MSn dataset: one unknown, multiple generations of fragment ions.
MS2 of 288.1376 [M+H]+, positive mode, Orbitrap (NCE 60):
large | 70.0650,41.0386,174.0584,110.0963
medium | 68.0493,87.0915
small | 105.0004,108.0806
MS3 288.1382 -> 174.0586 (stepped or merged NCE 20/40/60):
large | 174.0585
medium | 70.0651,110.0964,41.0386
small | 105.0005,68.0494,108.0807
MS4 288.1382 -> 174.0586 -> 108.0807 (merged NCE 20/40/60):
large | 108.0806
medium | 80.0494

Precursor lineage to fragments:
C12H22N3O3S+ -(C5H10N2O)-> C7H12NO2S+ -(H2O2S)-> C7H10N+
- Anyone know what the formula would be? C12H21N3O3S
- Report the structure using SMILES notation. C1CC1S(=O)(=O)N1CCCC1C(=O)N1CCNCC1
